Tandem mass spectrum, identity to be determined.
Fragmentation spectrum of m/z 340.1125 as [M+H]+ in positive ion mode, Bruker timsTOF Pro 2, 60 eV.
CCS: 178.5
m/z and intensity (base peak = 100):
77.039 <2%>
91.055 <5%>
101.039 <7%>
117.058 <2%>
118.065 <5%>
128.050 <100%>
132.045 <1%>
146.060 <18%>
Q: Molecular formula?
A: C18H17N3O2S
Q: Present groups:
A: amide, lactam, nitrile, benzene ring, thiophene
Q: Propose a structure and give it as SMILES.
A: CCc1c(C)sc(NC(=O)C2CC(=O)Nc3ccccc32)c1C#N
